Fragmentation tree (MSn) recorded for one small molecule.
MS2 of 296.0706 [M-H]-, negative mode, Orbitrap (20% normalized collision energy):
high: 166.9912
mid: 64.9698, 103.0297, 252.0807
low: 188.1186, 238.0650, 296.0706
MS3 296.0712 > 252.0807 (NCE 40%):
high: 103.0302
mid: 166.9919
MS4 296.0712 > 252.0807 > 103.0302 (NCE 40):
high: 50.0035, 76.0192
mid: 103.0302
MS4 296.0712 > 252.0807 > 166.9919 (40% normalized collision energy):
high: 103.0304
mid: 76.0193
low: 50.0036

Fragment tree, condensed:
C12H14N3O4S- -(CO2)-> C11H14N3O2S- -(C5H11NO2S)-> C6H3N2-
C12H14N3O4S- -(CO2)-> C11H14N3O2S- -(C5H11N)-> C6H3N2O2S-
FORMULA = C12H15N3O4S
SMILES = CC(C)CN(CC(=O)O)S(=O)(=O)c1cncc(C#N)c1
